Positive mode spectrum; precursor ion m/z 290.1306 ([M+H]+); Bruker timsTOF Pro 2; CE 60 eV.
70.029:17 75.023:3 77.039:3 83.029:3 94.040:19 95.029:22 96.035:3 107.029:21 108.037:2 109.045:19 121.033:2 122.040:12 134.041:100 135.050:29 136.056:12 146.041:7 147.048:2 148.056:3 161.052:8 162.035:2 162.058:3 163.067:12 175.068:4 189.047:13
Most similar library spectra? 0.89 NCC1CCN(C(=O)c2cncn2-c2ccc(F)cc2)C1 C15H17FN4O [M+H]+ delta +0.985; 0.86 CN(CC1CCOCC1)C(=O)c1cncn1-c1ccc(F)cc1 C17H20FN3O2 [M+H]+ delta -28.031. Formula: C15H16FN3O2. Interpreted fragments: 189.047 C10H6FN2O+, 163.067 C9H8FN2+, 161.052 C9H6FN2+, 146.041 C9H5FN+, 109.045 C7H6F+, 95.029 C6H4F+, 94.040 C4H4N3+, 70.029 C3H4NO+. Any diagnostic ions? 109.045 = fluorobenzyl; 77.039 = phenyl. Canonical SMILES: CC1CN(C(=O)c2cncn2-c2ccc(F)cc2)CCO1. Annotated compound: 4-[1-(4-fluorophenyl)-1H-imidazole-5-carbonyl]-2-methylmorpholine.
